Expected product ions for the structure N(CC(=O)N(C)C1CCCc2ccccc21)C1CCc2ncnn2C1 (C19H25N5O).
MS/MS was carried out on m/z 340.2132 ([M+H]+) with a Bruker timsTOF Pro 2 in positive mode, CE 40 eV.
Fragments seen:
over 30%	131.0859 [C10H11+]
5 to 30%	91.0547 [C7H7+],122.0716 [C6H8N3+],151.0982 [C7H11N4+],210.1354 [C9H16N5O+]
up to 5%	96.0563 [C4H6N3+],116.0625 [C9H8+],127.0871 [C6H11N2O+],129.0701 [C10H9+]
CCS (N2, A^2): 186.6
